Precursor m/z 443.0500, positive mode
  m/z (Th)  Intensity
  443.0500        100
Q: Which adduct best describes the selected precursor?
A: [M+H]+
Q: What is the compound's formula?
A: C21H16Cl2N4OS
Q: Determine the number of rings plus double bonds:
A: 15
Q: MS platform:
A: Orbitrap ID-X
Q: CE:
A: NCE 20%
